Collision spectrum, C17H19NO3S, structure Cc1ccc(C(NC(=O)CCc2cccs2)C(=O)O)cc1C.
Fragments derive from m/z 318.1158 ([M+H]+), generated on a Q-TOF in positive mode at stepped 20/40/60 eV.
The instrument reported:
79.054 | 4.8%; 91.054 | 32.3% = C7H7+; 97.011 | 47.6% = C5H5S+; 99.007 | 2.5% = C4H3O3+; 105.070 | 11.2% = C8H9+; 107.086 | 53.7% = C8H11+; 115.054 | 3.2% = C9H7+; 117.070 | 10.9% = C9H9+; 134.097 | 61.5% = C9H12N+; 135.081 | 26.7% = C9H11O+; 139.021 | 2.1% = C7H7OS+; 145.066 | 4.4% = C10H9O+; 163.076 | 100.0% = C10H11O2+; 180.102 | 9.7% = C10H14NO2+; 272.111 | 14.1% = C16H18NOS+
Collision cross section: 173.4
